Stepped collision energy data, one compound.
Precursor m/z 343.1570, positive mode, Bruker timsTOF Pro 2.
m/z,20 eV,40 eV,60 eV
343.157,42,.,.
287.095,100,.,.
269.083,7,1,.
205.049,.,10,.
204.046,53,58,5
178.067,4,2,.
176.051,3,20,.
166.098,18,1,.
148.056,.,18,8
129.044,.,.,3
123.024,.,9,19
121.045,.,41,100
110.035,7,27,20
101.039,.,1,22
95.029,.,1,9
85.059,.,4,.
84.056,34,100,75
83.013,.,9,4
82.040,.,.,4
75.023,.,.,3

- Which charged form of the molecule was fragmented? [M+H]+
- Top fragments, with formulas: 287.095 C14H12FN4O2+, 204.046 C11H7FNO2+, 176.051 C10H7FNO+, 148.056 C9H7FN+, 110.035 C4H4N3O+, 84.056 C3H6N3+
- Empirical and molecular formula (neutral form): C18H19FN4O2
- Deduced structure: CCC(C)n1nccc1NC(=O)Cc1coc(-c2ccc(F)cc2)n1
- Structure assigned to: N-[1-(butan-2-yl)-1H-pyrazol-5-yl]-2-[2-(4-fluorophenyl)-1,3-oxazol-4-yl]acetamide
